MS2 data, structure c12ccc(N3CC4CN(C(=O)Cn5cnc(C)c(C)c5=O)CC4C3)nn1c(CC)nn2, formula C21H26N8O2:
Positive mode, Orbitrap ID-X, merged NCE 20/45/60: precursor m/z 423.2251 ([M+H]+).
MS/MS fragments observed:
+++ (>30%): 68.0493; 137.0709; 155.0814; 165.0659; 259.1665; 423.2251
++ (5-30%): 69.0333; 107.0602; 149.0821
+ (<5%): 44.0495; 66.0337; 82.0650; 109.0759
